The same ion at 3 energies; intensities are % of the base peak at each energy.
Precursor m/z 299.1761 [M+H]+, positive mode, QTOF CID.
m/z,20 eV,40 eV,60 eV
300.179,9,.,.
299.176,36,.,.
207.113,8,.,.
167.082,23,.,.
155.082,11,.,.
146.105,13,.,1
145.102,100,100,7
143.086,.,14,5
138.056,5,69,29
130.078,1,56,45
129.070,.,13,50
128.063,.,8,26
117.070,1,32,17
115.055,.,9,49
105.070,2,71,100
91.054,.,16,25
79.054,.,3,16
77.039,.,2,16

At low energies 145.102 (C11H13+) dominates the spectrum; 105.070 (C8H9+) does so at high energies.
Q: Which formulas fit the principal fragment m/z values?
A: 167.082 C8H11N2O2+; 155.082 C7H11N2O2+; 145.102 C11H13+; 143.086 C11H11+; 138.056 C7H8NO2+; 130.078 C10H10+; 129.070 C10H9+; 128.063 C10H8+
Q: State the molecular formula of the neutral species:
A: C18H22N2O2
Q: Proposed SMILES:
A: Cc1cccc(C2CCCN2C(=O)c2cc(C(C)C)on2)c1
Q: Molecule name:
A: 3-[2-(3-methylphenyl)pyrrolidine-1-carbonyl]-5-(propan-2-yl)-1,2-oxazole
